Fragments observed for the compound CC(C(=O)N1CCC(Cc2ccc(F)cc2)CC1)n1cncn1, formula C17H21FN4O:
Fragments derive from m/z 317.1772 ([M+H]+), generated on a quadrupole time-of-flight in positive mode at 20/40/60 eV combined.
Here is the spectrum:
{"mz": [82.066, 96.082, 109.046, 135.062, 147.061, 149.077, 163.092, 192.119, 194.135, 220.150, 248.145, 317.178],
 "rel": [4, 3, 25, 4, 3, 3, 3, 100, 3, 60, 19, 88],
 "assignment": ["C5H8N+", "C6H10N+", "C7H6F+", "C9H8F+", "C10H8F+", "C10H10F+", "C11H12F+", "C12H15FN+", "C12H17FN+", "C14H19FN+", "C15H19FNO+", "C17H22FN4O+"]}
CCS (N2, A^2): 180.1
